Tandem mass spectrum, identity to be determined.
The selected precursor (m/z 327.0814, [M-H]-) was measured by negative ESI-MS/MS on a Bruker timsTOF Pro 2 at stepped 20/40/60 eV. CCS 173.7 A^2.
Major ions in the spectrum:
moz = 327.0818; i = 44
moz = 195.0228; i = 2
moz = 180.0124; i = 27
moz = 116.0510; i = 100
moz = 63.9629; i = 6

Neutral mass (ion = [M-H]-): 327.0814 + 1.0073 = 328.0887 Da.
10 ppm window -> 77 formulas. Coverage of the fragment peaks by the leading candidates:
C8H18FN6O3PS +1.2 ppm, 100%
C17H16N2O3S +1.6 ppm, 100%
C14H17FN2O4S -1.9 ppm, 100%
C11H17N6O2PS +4.7 ppm, 100%
Equal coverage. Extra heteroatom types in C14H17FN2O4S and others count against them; C17H16N2O3S stands (+1.6 ppm, RDBE 11).
Assigned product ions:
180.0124 C8H6NO2S-, loss of C9H9NO
116.0510 C8H6N-, loss of C9H9NO3S
63.9629 O2S-, loss of C17H15N2O
Structural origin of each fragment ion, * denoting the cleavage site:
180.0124 *S(=O)(=O)Cc1cccc(C#N)c1
116.0510 *Cc1cccc(C#N)c1
Hence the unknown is N#Cc1cccc(CS(=O)(=O)NC2c3ccccc3CC2O)c1, corresponding to C17H16N2O3S.
